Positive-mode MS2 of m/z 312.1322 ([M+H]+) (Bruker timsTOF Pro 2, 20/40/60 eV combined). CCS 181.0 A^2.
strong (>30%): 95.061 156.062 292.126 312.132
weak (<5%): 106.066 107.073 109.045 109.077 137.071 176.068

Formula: C15H16F3N3O
Fragments: 292.126 C15H16F2N3O+; 176.068 C8H9F3N+; 156.062 C8H8F2N+; 106.066 C7H8N+; 95.061 C5H7N2+
Name: 3-(1-methyl-1H-pyrazol-4-yl)-N-[3-methyl-4-(trifluoromethyl)phenyl]propanamide
Smiles: Cc1cc(NC(=O)CCc2cnn(C)c2)ccc1C(F)(F)F
